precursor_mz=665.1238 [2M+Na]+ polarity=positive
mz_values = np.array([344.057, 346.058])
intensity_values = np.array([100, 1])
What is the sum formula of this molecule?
C15H15NO5S
Peak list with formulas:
344.057 C15H15NNaO5S+
Which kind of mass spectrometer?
Bruker timsTOF Pro 2
Which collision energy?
20 eV
CCS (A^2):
244.4
